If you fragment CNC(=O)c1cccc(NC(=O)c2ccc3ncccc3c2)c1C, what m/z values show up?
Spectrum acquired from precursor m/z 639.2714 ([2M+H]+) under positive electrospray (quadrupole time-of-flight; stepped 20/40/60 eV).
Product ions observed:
tall (>30%)	289.097 [C18H13N2O2+],320.140 [C19H18N3O2+]
medium (5-30%)	156.044 [C10H6NO+]
short (<5%)	160.040 [C9H6NO2+],263.119 [C17H15N2O+]
Ion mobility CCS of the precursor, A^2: 240.6
